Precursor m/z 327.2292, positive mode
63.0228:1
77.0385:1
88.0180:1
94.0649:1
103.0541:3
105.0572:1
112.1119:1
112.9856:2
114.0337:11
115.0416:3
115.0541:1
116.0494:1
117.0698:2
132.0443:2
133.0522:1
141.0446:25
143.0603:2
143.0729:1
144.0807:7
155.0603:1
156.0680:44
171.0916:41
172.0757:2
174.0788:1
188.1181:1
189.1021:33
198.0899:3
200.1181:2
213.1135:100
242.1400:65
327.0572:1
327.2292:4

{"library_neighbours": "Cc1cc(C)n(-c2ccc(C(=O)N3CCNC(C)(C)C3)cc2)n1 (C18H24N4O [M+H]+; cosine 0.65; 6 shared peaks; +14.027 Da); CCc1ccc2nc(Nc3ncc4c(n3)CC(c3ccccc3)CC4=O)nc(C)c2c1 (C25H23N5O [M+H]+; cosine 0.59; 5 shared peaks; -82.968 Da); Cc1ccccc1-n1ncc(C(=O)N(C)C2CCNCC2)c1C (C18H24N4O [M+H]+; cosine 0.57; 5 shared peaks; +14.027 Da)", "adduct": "[M+H]+", "candidate_formulas": "C18H26N6 (+0.1 ppm), C20H29F3 (-0.6 ppm), C14H31FN2O5 (+0.7 ppm), C10H30N8O2S (+2.1 ppm); 8 CHNOPSFCl formulas within 5 ppm", "formula": "C18H26N6", "precursor_ion": "C18H27N6+", "fragments": "242.1400 C13H16N5+, 213.1135 C12H13N4+, 171.0916 C11H11N2+, 156.0680 C10H8N2+, 141.0446 C9H5N2+", "smiles": "CCCCN1CN=C(Nc2nc(C)c3cc(CC)ccc3n2)NC1", "instrument": "Orbitrap ID-X, MSn scans merged into one pseudo-MS2", "collision_energy": "merged NCE 20/30/40/60"}
